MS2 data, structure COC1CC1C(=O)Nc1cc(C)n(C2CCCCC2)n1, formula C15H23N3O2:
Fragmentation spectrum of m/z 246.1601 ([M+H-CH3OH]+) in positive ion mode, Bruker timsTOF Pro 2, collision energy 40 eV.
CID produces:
78.0332 2
95.0608 8
108.0561 10
109.0764 15
119.0607 8
136.0871 100
164.0812 8
CCS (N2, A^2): 161.8
